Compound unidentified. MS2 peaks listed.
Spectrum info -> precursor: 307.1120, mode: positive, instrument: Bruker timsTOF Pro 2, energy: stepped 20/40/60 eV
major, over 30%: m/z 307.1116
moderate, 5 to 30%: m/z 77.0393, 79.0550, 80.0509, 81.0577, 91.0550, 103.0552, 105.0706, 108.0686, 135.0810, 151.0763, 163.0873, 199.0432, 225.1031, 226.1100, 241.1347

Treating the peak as [M+H]+ leaves a neutral of 307.1120 - 1.0073 = 306.1047 Da.
Note: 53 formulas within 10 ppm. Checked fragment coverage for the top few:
C12H19FN2O4S -0.8 ppm, 100%
C15H18N2O3S +3.0 ppm, 100%
C13H15FN6S -5.1 ppm, 100%
The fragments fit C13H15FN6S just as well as C15H18N2O3S, but the true formula is C15H18N2O3S (+3.0 ppm, RDBE 8).
Fragment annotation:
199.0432 C9H11O3S+, loss of C6H8N2
135.0810 C9H11O+, loss of C6H8N2O2S
108.0686 C6H8N2+, loss of C9H11O3S
103.0552 C8H7+, loss of C7H12N2O3S
80.0509 C5H6N+, loss of C10H13NO3S
Cleaved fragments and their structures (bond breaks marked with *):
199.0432 *S(=O)(=O)c1cc(CC)ccc1OC
135.0810 *c1cc(CC)ccc1OC
108.0686 *Nc1cc(C)ccn1
103.0552 *c1ccc(CC)cc1*
Top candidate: 5-ethyl-2-methoxy-N-(4-methylpyridin-2-yl)benzene-1-sulfonamide, C15H18N2O3S, SMILES CCc1ccc(OC)c(S(=O)(=O)Nc2cc(C)ccn2)c1
